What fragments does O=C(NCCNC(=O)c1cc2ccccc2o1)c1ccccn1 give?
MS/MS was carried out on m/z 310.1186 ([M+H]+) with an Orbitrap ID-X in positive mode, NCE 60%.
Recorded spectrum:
strong (>30%): 145.0281 [C9H5O2+]
medium (5-30%): 89.0382 [C7H5+] 96.0440 105.0444 [C6H5N2+] 124.0389 149.0707 [C8H9N2O+] 188.0705 [C11H10NO2+]
weak (<5%): 44.0493 [C2H6N+] 45.0333 78.0334 [C5H4N+] 106.0284 [C6H4NO+] 148.0867 [C8H10N3+] 187.0867 [C11H11N2O+]
